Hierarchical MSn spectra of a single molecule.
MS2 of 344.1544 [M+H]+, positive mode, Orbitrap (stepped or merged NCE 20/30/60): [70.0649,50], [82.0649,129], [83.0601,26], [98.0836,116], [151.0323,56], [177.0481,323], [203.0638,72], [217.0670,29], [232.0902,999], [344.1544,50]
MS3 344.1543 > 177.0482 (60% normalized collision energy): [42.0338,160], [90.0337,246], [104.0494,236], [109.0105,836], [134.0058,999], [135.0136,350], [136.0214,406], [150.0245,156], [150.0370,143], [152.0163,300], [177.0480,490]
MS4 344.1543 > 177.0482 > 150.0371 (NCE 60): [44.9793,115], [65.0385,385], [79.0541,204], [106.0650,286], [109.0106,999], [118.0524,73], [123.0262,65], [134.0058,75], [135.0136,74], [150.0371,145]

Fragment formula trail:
C17H22N5OS+ -(C8H13N3O)-> C9H9N2S+ -(CHN)-> C8H8NS+
Write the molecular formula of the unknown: C17H21N5OS. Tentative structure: CC(C)c1noc(CN2CCN(c3nsc4ccccc34)CC2)n1.
